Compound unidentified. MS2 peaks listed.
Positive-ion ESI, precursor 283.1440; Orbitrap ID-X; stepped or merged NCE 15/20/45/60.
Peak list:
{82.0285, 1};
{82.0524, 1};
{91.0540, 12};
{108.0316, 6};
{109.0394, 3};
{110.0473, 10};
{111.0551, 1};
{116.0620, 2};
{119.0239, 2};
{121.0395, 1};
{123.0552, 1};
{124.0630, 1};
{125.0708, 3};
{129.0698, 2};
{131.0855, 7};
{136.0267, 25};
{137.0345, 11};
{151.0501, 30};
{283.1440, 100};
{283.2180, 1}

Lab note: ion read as [M+H]+, so M = 283.1440 - 1.0073 = 282.1367 Da.
12 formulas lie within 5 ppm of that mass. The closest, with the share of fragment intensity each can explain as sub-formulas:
C17H18N2O2 -0.4 ppm, 100%
C8H20FN6O2P -0.8 ppm, 50%
C7H16F2N8O2 +1.0 ppm, 50%
C9H20ClFN6O -1.4 ppm, 24%
C14H19FN2O3 -4.4 ppm, 100%
Tie-break: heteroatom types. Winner C17H18N2O2 (-0.4 ppm, RDBE 10); runner-up C14H19FN2O3 needs more element kinds.
Fragment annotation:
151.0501 C7H7N2O2+, loss of C10H12
137.0345 C6H5N2O2+, loss of C11H14
136.0267 C6H4N2O2+, loss of C11H15
131.0855 C10H11+, loss of C7H8N2O2
110.0473 C5H6N2O+, loss of C12H13O
108.0316 C5H4N2O+, loss of C12H15O
91.0540 C7H7+, loss of C10H12N2O2; benzyl/tropylium
Substructure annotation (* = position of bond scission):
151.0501 *C(=O)Nc1ccc(OC)nc1
137.0345 *Oc1ccc(NC(*)=O)cn1
136.0267 *Oc1ccc(NC(*)=O)cn1
131.0855 *C(c1ccccc1)C1CC1
ID: COc1ccc(NC(=O)C(c2ccccc2)C2CC2)cn1  FORMULA: C17H18N2O2
